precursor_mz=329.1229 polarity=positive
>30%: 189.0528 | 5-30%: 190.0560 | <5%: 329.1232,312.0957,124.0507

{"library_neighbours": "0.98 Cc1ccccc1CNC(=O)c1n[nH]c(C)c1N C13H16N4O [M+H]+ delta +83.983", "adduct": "[M+H]+", "candidate_formulas": "C11H25ClN4OS2 (-0.6 ppm), C16H19ClF2N2O (+0.7 ppm), C14H15F3N4O2 (+2.8 ppm), C16H16N4O4 (-4.7 ppm), C13H23ClF2N2OS (-9.6 ppm); 59 CHNOPSFCl formulas within 10 ppm", "formula": "C14H15F3N4O2", "fragments": "189.0528 C9H8F3O+", "smiles": "COc1ccc(C(NC(=O)Nc2ccn(C)n2)C(F)(F)F)cc1", "instrument": "Bruker timsTOF Pro 2", "collision_energy": "20 eV", "ccs": "174.4"}
